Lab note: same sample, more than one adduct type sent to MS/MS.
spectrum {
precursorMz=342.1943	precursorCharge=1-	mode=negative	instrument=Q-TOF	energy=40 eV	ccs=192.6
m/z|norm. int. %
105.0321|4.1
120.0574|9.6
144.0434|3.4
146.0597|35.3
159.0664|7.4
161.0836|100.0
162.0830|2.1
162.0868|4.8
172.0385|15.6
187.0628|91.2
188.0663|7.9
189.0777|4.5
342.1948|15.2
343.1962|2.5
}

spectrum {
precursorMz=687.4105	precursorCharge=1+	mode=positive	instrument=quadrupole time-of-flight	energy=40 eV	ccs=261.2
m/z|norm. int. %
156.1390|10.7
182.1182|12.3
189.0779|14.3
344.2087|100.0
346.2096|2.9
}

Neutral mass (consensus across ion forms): 343.2016 from 342.1943 as [M-H]-, 343.2016 from 687.4105 as [2M+H]+
- State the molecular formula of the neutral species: C18H25N5O2
- Fragment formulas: from the [2M+H]+ precursor, 344.2087 C18H26N5O2+, 189.0779 C9H9N4O+, 182.1182 C10H16NO2+, 156.1390 C9H18NO+
- SMILES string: Cc1nn(C)c2ncc(NC(=O)N3CCCC3C3CCOCC3)cc12
